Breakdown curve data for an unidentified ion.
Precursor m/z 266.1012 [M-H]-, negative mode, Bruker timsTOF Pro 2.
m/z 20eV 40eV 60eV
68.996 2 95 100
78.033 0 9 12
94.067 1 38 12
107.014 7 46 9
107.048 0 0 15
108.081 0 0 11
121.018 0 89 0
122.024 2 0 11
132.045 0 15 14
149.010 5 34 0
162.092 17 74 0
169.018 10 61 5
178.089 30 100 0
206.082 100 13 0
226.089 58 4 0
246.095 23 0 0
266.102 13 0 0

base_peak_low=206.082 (C11H12NO3-); base_peak_high=68.996 (CF3-)
fragments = 246.095 C11H14F2NO3-, 226.089 C11H13FNO3-, 206.082 C11H12NO3-, 169.018 C7H4FNO3-, 162.092 C10H12NO-, 149.010 C5H2F3NO-, 132.045 C8H6NO-, 122.024 C6H4NO2-
formula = C11H16F3NO3
smiles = N(CCCC)(CC(F)(F)F)C(=O)C1CC1C(=O)O
